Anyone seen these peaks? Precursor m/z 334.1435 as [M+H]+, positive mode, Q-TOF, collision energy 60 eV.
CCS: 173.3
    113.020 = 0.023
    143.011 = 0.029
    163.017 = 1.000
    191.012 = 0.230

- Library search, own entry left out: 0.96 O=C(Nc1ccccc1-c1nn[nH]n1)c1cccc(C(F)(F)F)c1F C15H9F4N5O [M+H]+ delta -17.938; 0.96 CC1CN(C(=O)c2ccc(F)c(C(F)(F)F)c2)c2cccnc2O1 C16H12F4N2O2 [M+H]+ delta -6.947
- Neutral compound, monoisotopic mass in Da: 333.1352
- Candidate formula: C16H19F4NO2
- Peak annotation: 163.017 C7H3F4+
- Deduced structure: CC(C)C1(CO)CCN(C(=O)c2cc(F)cc(C(F)(F)F)c2)C1
